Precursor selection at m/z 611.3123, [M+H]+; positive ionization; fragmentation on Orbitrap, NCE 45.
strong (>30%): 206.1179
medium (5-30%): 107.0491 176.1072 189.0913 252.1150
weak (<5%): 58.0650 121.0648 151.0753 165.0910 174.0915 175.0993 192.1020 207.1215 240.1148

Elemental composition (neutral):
C37H42N2O6
Assign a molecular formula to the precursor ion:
C37H43N2O6+
Note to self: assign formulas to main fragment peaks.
252.1150 C17H16O2+; 206.1179 C12H16NO2+; 192.1020 C11H14NO2+; 189.0913 C12H13O2+; 176.1072 C11H14NO+; 174.0915 C11H12NO+; 107.0491 C7H7O+
Motif-indicating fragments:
121.0648 = methoxybenzyl; 107.0491 = hydroxybenzyl
In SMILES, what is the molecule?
COc1cc2c(cc1OC)C(Cc1ccc(O)c(Oc3cc4c(cc3OC)CCN(C)C4Cc3ccc(O)cc3)c1)N(C)CC2
What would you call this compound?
Liensinine
Typical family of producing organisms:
Nelumbonaceae
